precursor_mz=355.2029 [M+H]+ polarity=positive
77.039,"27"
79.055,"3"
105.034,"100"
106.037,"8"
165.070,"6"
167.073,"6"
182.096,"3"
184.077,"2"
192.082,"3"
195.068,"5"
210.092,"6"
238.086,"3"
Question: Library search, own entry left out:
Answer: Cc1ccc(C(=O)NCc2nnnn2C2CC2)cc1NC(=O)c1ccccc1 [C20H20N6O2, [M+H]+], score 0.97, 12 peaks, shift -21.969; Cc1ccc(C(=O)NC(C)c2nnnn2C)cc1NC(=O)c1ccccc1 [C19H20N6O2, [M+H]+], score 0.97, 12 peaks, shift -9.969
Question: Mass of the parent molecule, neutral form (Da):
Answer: 354.1943
Question: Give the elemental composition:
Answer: C21H26N2O3
Question: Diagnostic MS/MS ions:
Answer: 105.034 = benzoyl, 77.039 = phenyl
Question: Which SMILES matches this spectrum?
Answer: CCN(CC(C)(C)O)C(=O)c1ccc(C)c(NC(=O)c2ccccc2)c1
Question: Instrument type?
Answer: Bruker timsTOF Pro 2
Question: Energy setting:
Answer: 60 eV
Question: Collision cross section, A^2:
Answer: 192.2
